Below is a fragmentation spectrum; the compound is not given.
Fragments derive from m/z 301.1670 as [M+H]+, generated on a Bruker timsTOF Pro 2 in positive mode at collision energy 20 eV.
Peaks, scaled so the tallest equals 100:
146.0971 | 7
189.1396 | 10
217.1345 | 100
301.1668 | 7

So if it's [M+H]+, the molecule itself is 301.1670 - 1.0073 = 300.1597 Da.
The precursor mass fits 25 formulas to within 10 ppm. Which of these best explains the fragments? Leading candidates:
C16H20N4O2 +3.7 ppm, 100%
C11H18F2N8 -8.4 ppm, 15%
C9H17FN10O +8.8 ppm, 100%
C21H20N2 -9.7 ppm, 15%
Rather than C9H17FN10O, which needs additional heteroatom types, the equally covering C16H20N4O2 is selected (+3.7 ppm, RDBE 9).
Product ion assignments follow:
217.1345 C13H17N2O+, loss of C3H4N2O
189.1396 C12H17N2+, loss of C4H4N2O2
146.0971 C10H12N+, loss of C6H9N3O2
Give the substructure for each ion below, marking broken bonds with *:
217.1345 *CN(C)C1CCCN(c2ccccc2)C1=O
The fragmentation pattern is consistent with Cc1nnc(CN(C)C2CCCN(c3ccccc3)C2=O)o1, formula C16H20N4O2.
